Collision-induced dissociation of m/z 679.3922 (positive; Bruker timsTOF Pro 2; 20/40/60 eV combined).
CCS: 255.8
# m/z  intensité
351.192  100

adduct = [2M+Na]+
formula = C17H24N6O
